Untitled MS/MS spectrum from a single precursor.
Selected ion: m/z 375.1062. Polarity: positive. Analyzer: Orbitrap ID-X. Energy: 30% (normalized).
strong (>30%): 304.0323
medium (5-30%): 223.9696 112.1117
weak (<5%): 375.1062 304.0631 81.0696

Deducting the [M+H]+ adduct from the precursor gives 375.1062 - 1.0073 = 374.0989 Da.
formula_candidates=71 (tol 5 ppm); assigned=C17H24Cl2N2OS; error=+0.8 ppm; rdbe=6
Working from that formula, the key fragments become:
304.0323 C13H16Cl2NOS+, loss of pyrrolidine (C4H9N)
223.9696 C7H8Cl2NOS+, loss of C10H17N
112.1117 C7H14N+, loss of C10H11Cl2NOS
81.0696 C6H9+, loss of C11H16Cl2N2OS
These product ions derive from CN(C(=O)Cc1cc(Cl)sc1Cl)C1CCCCC1N1CCCC1, molecular formula C17H24Cl2N2OS.
